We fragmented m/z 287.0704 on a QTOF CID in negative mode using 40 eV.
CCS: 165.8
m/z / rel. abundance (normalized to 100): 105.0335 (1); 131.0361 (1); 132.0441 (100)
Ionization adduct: [M-H]-. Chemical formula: C14H13ClN4O. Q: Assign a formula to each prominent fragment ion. 132.0441 C8H6NO-. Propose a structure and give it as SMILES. COc1cc(CNc2cnc3[nH]ncc3c2)ccc1Cl.
